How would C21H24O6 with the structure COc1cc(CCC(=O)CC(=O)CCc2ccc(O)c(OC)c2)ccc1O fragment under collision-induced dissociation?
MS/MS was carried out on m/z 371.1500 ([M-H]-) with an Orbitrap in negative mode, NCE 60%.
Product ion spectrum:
strong (>30%): 57.0341 99.0446 135.0447 177.0549
medium (5-30%): 41.0028 108.0210 121.0290 134.0363 162.0312 178.0629
